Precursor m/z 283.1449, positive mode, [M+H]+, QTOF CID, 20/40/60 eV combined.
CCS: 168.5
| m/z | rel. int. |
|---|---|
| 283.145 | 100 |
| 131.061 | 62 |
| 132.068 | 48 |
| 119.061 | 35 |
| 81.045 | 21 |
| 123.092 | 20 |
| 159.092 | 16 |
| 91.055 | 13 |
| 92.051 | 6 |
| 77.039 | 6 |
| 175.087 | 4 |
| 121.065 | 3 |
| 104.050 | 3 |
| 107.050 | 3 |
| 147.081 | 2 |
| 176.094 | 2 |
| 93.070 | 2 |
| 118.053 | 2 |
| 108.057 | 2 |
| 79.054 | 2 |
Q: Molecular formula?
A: C17H18N2O2
Q: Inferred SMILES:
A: Cc1ccc(OCC(O)Cn2cnc3ccccc32)cc1
